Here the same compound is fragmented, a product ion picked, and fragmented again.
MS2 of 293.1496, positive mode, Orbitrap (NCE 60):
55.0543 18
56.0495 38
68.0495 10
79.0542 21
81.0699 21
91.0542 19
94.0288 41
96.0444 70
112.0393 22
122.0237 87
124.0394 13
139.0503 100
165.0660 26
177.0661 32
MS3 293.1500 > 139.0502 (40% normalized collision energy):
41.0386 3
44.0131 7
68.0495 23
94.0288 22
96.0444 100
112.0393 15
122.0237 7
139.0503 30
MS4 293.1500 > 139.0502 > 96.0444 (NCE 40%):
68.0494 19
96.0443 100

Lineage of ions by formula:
C15H21N2O4+ -(C9H14O2)-> C6H7N2O2+ -(CHNO)-> C5H6NO+
Identify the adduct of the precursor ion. [M+H]+. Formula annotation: C15H20N2O4. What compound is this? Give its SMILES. C1COCCC12CC(NC(=O)c1cncc(O)c1)CCO2.
